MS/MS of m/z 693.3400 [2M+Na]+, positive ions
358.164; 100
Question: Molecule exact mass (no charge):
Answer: 335.1746
Question: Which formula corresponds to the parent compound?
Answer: C19H21N5O
Question: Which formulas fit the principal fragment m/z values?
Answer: 358.164 C19H21N5NaO+
Question: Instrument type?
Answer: Bruker timsTOF Pro 2
Question: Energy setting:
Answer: 20 eV
Question: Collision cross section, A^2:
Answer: 255.5
